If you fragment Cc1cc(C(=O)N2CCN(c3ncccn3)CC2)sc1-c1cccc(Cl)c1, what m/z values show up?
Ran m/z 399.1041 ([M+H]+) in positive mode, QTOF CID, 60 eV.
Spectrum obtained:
**over 30%** 163.0317; 234.9984
**5 to 30%** 127.0552; 128.0631; 171.0272; 172.0345
**up to 5%** 207.0038
CCS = 195.8
